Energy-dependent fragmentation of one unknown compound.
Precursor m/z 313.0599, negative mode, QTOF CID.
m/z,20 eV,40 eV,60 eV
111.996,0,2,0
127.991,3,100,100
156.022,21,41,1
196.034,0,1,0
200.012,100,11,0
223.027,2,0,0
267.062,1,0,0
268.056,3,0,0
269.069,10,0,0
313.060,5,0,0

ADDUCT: [M-H]-
FORMULA: C13H15ClN2O5
SMILES: C1(C(=O)O)COCCN1C(=O)c1cnc(OCC)c(Cl)c1
